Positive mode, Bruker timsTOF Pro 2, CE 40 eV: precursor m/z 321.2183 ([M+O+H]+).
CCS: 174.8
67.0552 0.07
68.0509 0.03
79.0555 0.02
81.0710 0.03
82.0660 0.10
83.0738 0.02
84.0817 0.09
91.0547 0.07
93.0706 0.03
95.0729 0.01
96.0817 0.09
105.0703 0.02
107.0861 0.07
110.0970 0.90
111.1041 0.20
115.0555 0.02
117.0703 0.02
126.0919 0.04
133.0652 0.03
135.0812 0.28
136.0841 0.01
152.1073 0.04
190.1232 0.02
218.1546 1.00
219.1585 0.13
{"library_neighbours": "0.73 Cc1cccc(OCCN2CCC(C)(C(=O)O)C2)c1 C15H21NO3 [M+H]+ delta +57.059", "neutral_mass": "304.2151", "candidate_formulas": "C18H28N2O2 (+3.4 ppm), C15H32N2O2S (-7.7 ppm), C11H25FN8O (+8.5 ppm), C23H28 (-9.8 ppm); 10 CHNOPSFCl formulas within 10 ppm", "formula": "C18H28N2O2", "groups": "alcohol, secondary amine, tertiary amine, benzene ring, pyrrolidine", "smiles": "c1c(C)cccc1OCCNC1CCCC1N1CCC(O)C1"}
